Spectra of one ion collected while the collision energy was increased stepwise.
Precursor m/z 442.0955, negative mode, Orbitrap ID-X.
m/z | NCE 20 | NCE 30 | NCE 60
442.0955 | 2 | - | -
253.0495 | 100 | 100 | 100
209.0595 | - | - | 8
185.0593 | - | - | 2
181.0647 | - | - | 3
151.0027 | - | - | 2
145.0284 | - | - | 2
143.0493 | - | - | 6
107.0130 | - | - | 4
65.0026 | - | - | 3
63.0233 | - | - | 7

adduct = [M-H]-
fragments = 253.0495 C15H9O4-
formula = C22H21NO7S
smiles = CSCCC(NC(=O)COc1cc(O)c2c(=O)cc(-c3ccccc3)oc2c1)C(=O)O
